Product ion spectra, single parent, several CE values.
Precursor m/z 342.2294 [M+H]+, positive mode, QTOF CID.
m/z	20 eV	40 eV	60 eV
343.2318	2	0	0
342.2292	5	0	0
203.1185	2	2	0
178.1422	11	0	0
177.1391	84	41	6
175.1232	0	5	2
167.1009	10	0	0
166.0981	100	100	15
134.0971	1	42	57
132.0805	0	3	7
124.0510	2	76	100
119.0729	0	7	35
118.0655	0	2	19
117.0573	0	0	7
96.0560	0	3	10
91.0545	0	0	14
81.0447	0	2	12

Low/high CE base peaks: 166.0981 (C8H12N3O+) / 124.0510 (C5H6N3O+).
{"formula": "C19H27N5O", "smiles": "Cc1ccccc1N1CCN(C(=O)Nc2cn(C)nc2C(C)C)CC1", "name": "N-[1-methyl-3-(propan-2-yl)-1H-pyrazol-4-yl]-4-(2-methylphenyl)piperazine-1-carboxamide"}
